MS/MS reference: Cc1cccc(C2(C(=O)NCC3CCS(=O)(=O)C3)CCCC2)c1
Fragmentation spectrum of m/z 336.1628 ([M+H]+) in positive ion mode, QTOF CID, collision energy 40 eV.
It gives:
intermediate, 5–30 %:
67.0543 [C5H7+]
dominant, > 30 %:
105.0703 [C8H9+], 159.1174 [C12H15+]
CCS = 180.7
